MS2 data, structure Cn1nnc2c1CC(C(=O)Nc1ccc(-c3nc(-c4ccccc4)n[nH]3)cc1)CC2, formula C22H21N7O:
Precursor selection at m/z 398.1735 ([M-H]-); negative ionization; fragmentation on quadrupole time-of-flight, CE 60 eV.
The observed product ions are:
strong (>30%): 261.0776 [C15H9N4O-] 234.0900 117.0453 [C7H5N2-] 289.1093 [C17H13N4O-]
medium (5-30%): 103.0420 [C7H5N-]
weak (<5%): 206.0844 233.0721 207.0946
Ion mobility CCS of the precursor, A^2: 232.2
